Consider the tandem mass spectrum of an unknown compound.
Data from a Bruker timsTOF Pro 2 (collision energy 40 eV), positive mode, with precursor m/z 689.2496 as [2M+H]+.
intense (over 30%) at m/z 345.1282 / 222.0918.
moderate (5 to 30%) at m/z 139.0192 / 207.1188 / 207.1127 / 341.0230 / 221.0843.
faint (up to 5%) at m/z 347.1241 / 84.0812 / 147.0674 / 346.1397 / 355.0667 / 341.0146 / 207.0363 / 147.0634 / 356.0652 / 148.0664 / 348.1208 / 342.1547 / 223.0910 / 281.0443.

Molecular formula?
C15H21FN2O4S
Compound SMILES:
CCS(=O)(=O)N(C)C1CCN(C(=O)c2ccc(O)cc2F)CC1
